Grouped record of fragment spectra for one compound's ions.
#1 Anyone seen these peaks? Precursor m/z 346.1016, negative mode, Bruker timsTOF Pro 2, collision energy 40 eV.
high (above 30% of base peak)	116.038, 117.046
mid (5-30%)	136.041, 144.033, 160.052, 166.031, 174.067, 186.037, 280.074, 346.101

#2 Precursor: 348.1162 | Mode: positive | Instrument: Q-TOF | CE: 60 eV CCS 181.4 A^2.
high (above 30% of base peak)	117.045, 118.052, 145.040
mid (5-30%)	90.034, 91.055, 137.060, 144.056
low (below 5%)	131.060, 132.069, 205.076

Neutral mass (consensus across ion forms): 347.1089 from 346.1016 as [M-H]-, 347.1089 from 348.1162 as [M+H]+
Q: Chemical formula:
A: C17H15F2N3O3
Q: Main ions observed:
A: from the [M-H]- precursor, 186.037 C8H6F2NO2-, 174.067 C9H8N3O-, 144.033 C8H4N2O-, 117.046 C7H5N2-, 116.038 C7H4N2-
Q: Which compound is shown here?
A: N-{[4-(difluoromethoxy)-3-methoxyphenyl]methyl}-1H-1,3-benzodiazole-5-carboxamide
Q: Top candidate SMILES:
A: COc1cc(CNC(=O)c2ccc3[nH]cnc3c2)ccc1OC(F)F
